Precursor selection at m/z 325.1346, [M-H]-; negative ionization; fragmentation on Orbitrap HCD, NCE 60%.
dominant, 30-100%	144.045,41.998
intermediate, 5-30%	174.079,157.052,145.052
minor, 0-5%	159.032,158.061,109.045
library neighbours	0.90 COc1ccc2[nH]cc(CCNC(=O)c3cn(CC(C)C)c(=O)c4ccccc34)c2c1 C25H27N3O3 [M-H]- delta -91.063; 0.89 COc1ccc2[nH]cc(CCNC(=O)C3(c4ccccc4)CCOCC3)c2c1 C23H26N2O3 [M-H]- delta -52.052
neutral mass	326.1431
formula	C19H19FN2O2
smiles	c1(CCNC(=O)Cc2ccc(F)cc2)c[nH]c2ccc(OC)cc12
